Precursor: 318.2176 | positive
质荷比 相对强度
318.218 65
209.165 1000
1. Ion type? [M+H]+
2. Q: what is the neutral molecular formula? C18H27N3O2
3. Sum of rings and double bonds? 7
4. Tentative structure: Cc1cccnc1OCC1CCN(C2CCCCNC2=O)CC1
5. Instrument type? Orbitrap ID-X
6. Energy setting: NCE 15
